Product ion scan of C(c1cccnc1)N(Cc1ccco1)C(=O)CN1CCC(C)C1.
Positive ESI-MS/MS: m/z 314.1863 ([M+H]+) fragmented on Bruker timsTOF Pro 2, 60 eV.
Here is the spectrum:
69.0703 : 9 "C5H9+"; 70.0655 : 2 "C4H8N+"; 81.0337 : 30 "C5H5O+"; 96.0813 : 3 "C6H10N+"; 98.0969 : 100 "C6H12N+"
Ion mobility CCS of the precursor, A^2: 177.5
